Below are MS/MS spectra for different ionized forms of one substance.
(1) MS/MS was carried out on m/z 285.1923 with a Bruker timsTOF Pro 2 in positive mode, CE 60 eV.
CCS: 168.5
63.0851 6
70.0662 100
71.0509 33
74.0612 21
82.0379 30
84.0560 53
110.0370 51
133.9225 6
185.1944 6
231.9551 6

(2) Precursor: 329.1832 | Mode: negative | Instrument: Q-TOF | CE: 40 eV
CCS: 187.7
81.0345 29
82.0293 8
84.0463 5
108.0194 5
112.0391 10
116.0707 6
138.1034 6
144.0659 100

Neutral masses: 284.1850 from 285.1923 as [M+H]+; 284.1850 from 329.1832 as [M+HCOO]-.
{"formula": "C13H24N4O3", "fragments": "from the [M+H]+ precursor, 84.0560 C3H6N3+; 74.0612 C3H8NO+; 71.0509 C4H7O+; 70.0662 C4H8N+", "smiles": "COCCC(CO)NC(=O)Nc1cnn(C(C)(C)C)c1"}
